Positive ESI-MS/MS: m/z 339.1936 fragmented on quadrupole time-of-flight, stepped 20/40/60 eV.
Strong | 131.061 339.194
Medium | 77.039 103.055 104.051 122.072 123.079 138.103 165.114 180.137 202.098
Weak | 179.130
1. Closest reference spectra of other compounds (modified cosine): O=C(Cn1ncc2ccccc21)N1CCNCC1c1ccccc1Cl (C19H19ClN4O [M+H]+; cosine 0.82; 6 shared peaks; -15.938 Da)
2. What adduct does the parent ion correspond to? [M+H]+
3. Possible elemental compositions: C15H31FN2OS2 (+0.4 ppm), C18H22N6O (+2.4 ppm), C23H24F2 (+5.1 ppm); 35 CHNOPSFCl formulas within 10 ppm
4. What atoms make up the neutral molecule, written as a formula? C18H22N6O
5. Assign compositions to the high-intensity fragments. 202.098 C11H12N3O+, 165.114 C8H13N4+, 138.103 C7H12N3+, 131.061 C8H7N2+, 122.072 C6H8N3+, 77.039 C6H5+
6. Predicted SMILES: CC(C)c1nnc2n1CCN(C(=O)Cn1ncc3ccccc31)C2C
7. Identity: 2-(1H-indazol-1-yl)-1-[8-methyl-3-(propan-2-yl)-5H,6H,7H,8H-[1,2,4]triazolo[4,3-a]pyrazin-7-yl]ethan-1-one
